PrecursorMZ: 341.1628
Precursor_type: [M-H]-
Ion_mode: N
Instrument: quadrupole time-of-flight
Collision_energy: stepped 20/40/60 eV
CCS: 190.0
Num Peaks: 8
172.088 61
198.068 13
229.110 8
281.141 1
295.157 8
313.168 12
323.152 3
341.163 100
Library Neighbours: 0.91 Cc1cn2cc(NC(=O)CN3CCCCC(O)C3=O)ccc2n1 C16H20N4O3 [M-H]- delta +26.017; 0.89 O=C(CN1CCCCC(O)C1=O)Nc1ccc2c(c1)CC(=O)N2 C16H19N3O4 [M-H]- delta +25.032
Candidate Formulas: C16H27N2O4P (-2.2 ppm), C18H22N4O3 (+2.6 ppm), C10H27ClN8OS (-4.8 ppm), C15H23F5N2O (-8.7 ppm); 46 CHNOPSFCl formulas within 10 ppm
Formula: C18H22N4O3
Smiles: Cc1ccccc1-c1cc(NC(=O)CN2CCCCC(O)C2=O)[nH]n1
Name: 2-(3-hydroxy-2-oxoazepan-1-yl)-N-[3-(2-methylphenyl)-1H-pyrazol-5-yl]acetamide
